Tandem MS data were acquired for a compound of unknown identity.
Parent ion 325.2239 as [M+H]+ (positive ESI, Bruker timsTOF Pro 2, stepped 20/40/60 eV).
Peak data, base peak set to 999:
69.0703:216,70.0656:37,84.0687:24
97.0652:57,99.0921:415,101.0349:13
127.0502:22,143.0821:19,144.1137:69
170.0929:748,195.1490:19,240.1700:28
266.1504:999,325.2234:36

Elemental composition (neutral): C16H28N4O3
Identified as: 1-[2-(4-cyclopentanecarbonylpiperazin-1-yl)acetyl]-3-propylurea
Structure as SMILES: CCCNC(=O)NC(=O)CN1CCN(C(=O)C2CCCC2)CC1
